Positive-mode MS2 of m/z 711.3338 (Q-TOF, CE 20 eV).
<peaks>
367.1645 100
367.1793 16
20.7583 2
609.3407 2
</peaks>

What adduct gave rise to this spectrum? [2M+Na]+
Best-fit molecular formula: C19H24N2O4
